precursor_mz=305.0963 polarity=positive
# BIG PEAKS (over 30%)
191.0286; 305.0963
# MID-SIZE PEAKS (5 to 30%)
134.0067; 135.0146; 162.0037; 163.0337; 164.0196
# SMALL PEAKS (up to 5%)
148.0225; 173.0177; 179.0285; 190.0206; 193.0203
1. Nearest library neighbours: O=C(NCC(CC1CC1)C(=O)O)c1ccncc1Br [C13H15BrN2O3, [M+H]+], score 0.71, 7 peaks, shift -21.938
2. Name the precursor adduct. [M+H]+
3. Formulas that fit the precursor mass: C15H16N2O3S (+2.8 ppm), C8H16F3N4O3P (-7.2 ppm), C8H19ClFN4O3P (+7.5 ppm); 59 CHNOPSFCl formulas within 10 ppm
4. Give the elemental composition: C15H16N2O3S
5. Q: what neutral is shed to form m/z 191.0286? C6H10O2
6. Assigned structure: O=C(NCC(CC1CC1)C(=O)O)c1cnc2ccsc2c1
7. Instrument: Bruker timsTOF Pro 2
8. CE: stepped 20/40/60 eV
9. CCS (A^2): 176.3
